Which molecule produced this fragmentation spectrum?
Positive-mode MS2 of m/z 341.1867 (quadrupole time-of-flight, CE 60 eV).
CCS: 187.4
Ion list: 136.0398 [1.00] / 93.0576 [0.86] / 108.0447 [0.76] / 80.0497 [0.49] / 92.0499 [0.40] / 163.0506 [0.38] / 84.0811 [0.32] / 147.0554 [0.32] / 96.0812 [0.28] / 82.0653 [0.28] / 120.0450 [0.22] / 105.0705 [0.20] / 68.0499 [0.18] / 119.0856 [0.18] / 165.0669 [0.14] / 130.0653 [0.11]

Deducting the [M+H]+ adduct from the precursor gives 341.1867 - 1.0073 = 340.1794 Da.
Note: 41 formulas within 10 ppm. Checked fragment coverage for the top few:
C13H24N8OS +0.1 ppm, 100%
C17H25FN2O4 -1.2 ppm, 100%
C20H24N2O3 +2.1 ppm, 100%
C15H25ClN6O +4.7 ppm, 100%
Equal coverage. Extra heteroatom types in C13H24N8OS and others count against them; C20H24N2O3 stands (+2.1 ppm, RDBE 10).
Fragment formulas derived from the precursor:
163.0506 C8H7N2O2+, loss of C12H18O
136.0398 C7H6NO2+, loss of C13H19NO
108.0447 C6H6NO+, loss of C14H19NO2
93.0576 C6H7N+, loss of C14H18NO3
92.0499 C6H6N+, loss of C14H19NO3
84.0811 C5H10N+, loss of C15H15NO3; tetrahydropyridinium (piperidine type)
80.0497 C5H6N+, loss of C15H19NO3
Conclusion: 2-{[4-(2,5-dimethylphenoxy)piperidin-1-yl]methyl}pyridine-3-carboxylic acid, C20H24N2O3, Cc1ccc(C)c(OC2CCN(Cc3ncccc3C(=O)O)CC2)c1.
